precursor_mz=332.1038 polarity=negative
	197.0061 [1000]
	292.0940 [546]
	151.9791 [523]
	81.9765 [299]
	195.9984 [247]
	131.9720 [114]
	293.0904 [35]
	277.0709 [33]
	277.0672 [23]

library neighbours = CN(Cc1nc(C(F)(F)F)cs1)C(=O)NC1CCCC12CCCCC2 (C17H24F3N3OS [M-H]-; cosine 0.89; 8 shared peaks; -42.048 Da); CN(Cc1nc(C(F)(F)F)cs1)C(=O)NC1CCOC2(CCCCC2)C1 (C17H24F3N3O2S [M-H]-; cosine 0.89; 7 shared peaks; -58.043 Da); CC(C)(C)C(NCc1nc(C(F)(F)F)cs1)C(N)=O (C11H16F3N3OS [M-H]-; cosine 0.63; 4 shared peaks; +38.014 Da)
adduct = [M-H]-
candidate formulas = C14H18F3N3OS (-3.6 ppm), C19H18ClF2N (+4.5 ppm), C11H24FNO5S2 (+9.3 ppm); 71 CHNOPSFCl formulas within 10 ppm
formula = C14H18F3N3OS
fragments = 292.0940 C14H15FN3OS-; 195.9984 C7H3FN3OS-; 151.9791 C4HF3NS-
groups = urea; thiazole; trifluoromethyl
name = 1-[(cyclohex-3-en-1-yl)methyl]-3-methyl-3-{[4-(trifluoromethyl)-1,3-thiazol-2-yl]methyl}urea
smiles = C1C=CCC(CNC(=O)N(C)Cc2nc(C(F)(F)F)cs2)C1
instrument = Bruker timsTOF Pro 2
collision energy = 40 eV
ccs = 172.8
